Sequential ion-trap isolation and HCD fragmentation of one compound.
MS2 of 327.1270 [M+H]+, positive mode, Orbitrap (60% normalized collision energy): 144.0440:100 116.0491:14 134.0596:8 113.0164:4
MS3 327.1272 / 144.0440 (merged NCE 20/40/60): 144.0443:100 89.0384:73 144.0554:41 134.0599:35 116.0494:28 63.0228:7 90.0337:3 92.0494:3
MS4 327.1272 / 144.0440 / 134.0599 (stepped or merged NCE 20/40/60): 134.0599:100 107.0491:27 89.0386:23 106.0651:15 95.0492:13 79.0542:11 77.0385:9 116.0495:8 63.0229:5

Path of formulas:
C17H19N4OS+, minus C8H13N3S gives C9H6NO+
Chemical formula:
C17H18N4OS
Q: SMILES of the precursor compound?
O=C(NC1CCN(c2nccs2)CC1)c1ccc2cc[nH]c2c1
